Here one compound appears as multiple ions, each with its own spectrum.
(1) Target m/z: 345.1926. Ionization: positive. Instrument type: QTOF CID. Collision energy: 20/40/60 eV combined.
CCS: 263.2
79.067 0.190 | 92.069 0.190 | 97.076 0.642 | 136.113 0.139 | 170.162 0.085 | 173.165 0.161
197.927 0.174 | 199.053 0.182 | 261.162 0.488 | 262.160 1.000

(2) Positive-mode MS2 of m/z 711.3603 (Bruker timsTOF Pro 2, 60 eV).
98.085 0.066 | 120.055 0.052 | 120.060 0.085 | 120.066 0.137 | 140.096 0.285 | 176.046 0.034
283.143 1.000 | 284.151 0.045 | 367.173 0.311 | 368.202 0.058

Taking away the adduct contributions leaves 344.1853 from 345.1926 as [M+H]+, 344.1855 from 711.3603 as [2M+Na]+.
Formula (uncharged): C18H24N4O3. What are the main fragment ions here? from the [2M+Na]+ precursor, 367.173 C18H24N4NaO3+; 176.046 C8H6N3O2+; 120.055 C6H6N3+; 98.085 C5H10N2+. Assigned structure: c1(C2CN(C(=O)COc3c(C)cccc3C)CCN2C)nc(C)no1.
